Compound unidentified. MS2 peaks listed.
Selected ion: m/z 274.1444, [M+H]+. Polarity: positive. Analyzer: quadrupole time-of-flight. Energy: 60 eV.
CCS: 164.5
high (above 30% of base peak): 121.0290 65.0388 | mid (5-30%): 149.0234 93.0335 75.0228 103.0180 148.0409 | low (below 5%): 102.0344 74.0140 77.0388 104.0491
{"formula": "C16H19NO3", "smiles": "C=CCN(C(=O)c1cccc(C(=O)O)c1)C1CCCC1"}
